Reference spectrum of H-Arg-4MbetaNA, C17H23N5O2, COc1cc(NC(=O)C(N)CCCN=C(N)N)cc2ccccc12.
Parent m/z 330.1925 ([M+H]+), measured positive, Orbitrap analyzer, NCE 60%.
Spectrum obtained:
**tall [30-100%]** 70.065
**medium [5-30%]** 60.055, 112.087, 174.092
**short [0-5%]** 143.073, 212.071
